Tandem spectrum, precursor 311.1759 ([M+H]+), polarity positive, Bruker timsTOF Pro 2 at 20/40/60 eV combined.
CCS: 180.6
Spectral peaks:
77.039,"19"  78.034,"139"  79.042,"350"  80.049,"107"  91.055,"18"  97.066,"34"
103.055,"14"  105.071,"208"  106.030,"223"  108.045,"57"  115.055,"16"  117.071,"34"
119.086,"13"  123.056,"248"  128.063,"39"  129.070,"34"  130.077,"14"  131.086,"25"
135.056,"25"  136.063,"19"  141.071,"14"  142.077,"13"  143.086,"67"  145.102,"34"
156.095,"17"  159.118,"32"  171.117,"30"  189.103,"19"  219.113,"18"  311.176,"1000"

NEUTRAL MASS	310.1681
PRECURSOR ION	C19H23N2O2+
FRAGMENTS	123.056 C6H7N2O+, 106.030 C6H4NO+, 79.042 C5H5N+
FORMULA	C19H22N2O2
RDBE	10
GROUPS	amide; benzene ring; pyridine
NAME	N-{[4-(2-methylphenyl)oxan-4-yl]methyl}pyridine-3-carboxamide
SMILES	Cc1ccccc1C1(CNC(=O)c2cccnc2)CCOCC1
